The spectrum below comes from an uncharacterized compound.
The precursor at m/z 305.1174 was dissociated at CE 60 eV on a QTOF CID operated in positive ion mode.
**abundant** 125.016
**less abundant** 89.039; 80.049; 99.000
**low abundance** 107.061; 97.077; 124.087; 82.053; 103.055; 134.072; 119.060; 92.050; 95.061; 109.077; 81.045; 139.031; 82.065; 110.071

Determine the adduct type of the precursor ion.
[M+H]+
Molecular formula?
C15H17ClN4O
Identify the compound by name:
2-(4-chlorophenyl)-N-[5-(pyrrolidin-3-yl)-1H-pyrazol-4-yl]acetamide
SMILES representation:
O=C(Cc1ccc(Cl)cc1)Nc1cn[nH]c1C1CCNC1
